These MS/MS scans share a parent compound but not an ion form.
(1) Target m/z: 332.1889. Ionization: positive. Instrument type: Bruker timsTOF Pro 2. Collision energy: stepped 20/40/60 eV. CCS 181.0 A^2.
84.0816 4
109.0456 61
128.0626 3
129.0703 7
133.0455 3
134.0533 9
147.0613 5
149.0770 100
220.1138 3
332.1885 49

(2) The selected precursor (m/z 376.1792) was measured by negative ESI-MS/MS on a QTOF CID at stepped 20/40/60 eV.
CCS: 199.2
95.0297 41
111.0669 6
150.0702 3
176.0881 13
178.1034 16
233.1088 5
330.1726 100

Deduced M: 331.1816 from 332.1889 as [M+H]+, 331.1810 from 376.1792 as [M+HCOO]-.
Q: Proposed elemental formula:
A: C17H22FN5O
Q: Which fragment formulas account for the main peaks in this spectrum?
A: from the [M+HCOO]- precursor, 330.1726 C17H21FN5O-; 178.1034 C11H13FN-; 176.0881 C11H11FN-; 111.0669 C4H7N4-; 95.0297 C6H4F-
Q: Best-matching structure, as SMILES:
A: CC(C)c1nnnn1CC(=O)N(C)C(c1ccc(F)cc1)C1CC1
